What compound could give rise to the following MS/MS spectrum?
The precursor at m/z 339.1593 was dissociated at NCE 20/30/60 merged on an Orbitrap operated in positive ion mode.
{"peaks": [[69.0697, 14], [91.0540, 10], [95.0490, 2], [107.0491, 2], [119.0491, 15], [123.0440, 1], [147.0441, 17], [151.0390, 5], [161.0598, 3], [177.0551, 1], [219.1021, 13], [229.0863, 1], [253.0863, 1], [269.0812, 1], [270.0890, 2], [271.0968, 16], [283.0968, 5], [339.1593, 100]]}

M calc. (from [M+H]+): 339.1593 - 1.0073 = 338.1520 Da
Candidate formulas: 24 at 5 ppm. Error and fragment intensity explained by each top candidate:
C21H22O4 +0.6 ppm, 100%
C14H22N6O2S -1.4 ppm, 95%
C18H23FO5 -2.7 ppm, 75%
C16H23ClN4O2 +3.2 ppm, 73%
C15H23N4O3P +3.7 ppm, 77%
The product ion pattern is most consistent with C21H22O4 (mass error +0.6 ppm, RDBE 11).
Observed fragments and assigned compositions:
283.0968 C17H15O4+, loss of butene (C4H8)
271.0968 C16H15O4+, loss of isoprene (C5H8)
219.1021 C13H15O3+, loss of C8H8O
151.0390 C8H7O3+, loss of C13H16O
147.0441 C9H7O2+, loss of C12H16O2
119.0491 C8H7O+, loss of C13H16O3
91.0540 C7H7+, loss of C14H16O4; benzyl/tropylium
69.0697 C5H9+, loss of C16H14O4; prenyl cation
Taken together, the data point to Bavachinin (C21H22O4; COc1cc2c(cc1CC=C(C)C)C(=O)CC(c1ccc(O)cc1)O2).
Which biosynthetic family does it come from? Shikimates and Phenylpropanoids / Flavonoids
